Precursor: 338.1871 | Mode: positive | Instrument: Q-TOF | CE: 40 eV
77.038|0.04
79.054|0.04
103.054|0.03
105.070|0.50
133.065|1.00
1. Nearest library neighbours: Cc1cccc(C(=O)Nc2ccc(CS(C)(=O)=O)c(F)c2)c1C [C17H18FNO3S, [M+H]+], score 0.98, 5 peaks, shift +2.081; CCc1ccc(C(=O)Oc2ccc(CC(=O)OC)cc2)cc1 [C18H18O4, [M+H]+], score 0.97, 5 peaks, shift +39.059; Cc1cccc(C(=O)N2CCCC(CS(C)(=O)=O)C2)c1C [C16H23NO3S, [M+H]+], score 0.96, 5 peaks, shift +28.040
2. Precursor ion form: [M+H]+
3. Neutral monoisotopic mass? 337.1790
4. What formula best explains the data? C20H23N3O2
5. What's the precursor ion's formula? C20H24N3O2+
6. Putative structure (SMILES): Cc1cccc(C(=O)N2CCC(C(=O)Nc3cccnc3)CC2)c1C
